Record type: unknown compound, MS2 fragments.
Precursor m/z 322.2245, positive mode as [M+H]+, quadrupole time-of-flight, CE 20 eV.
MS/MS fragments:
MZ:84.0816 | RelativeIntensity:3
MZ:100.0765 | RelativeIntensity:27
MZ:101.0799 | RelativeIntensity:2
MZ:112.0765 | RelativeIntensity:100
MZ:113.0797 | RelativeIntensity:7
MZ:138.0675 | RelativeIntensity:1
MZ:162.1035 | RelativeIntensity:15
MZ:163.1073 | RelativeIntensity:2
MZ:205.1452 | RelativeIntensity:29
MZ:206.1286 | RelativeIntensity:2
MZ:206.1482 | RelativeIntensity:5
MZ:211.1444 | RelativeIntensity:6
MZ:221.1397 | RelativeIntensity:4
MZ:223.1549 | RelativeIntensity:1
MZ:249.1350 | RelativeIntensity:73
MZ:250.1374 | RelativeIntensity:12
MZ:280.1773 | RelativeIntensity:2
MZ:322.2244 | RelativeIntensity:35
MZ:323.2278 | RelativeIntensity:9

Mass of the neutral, [M+H]+ basis: 322.2245 - 1.0073 = 321.2172 Da
Of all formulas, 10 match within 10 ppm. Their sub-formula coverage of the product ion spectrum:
C13H28FN5O3 -1.2 ppm, 51%
C16H27N5O2 +2.3 ppm, 88%
C14H32N3O3P -2.8 ppm, 87%
Equal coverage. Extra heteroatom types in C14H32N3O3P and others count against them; C16H27N5O2 stands (+2.3 ppm, RDBE 6).
Peak-by-peak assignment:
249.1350 C12H17N4O2+, loss of C4H11N
221.1397 C11H17N4O+, loss of C5H11NO
211.1444 C11H19N2O2+, loss of C5H9N3
205.1452 C11H17N4+, loss of C5H11NO2
162.1035 C9H12N3+, loss of C7H16N2O2
112.0765 C6H10NO+, loss of C10H18N4O
100.0765 C5H10NO+, loss of C11H18N4O
84.0816 C5H10N+, loss of C11H18N4O2; tetrahydropyridinium (piperidine type)
Assign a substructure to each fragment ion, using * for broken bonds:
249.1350 *C(=O)N1CCC(C(=O)Nc2cnn(CC)c2)CC1
221.1397 *N1CCC(C(=O)Nc2cnn(CC)c2)CC1
211.1444 *C(=O)C1CCN(C(=O)N(C)C(C)C)CC1
100.0765 *C(=O)N(C)C(C)C
Output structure CCn1cc(NC(=O)C2CCN(C(=O)N(C)C(C)C)CC2)cn1, formula C16H27N5O2.
